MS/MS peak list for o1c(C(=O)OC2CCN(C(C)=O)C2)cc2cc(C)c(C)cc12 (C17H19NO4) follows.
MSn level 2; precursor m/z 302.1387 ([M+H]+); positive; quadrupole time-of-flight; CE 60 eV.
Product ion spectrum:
msms = [(173.0601, 129, "C11H9O2+"), (117.0706, 328, "C9H9+"), (115.0550, 206, "C9H7+"), (112.0766, 31, "C6H10NO+"), (91.0547, 183), (70.0654, 999, "C4H8N+"), (68.0498, 49, "C4H6N+")]
Ion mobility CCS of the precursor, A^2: 182.0
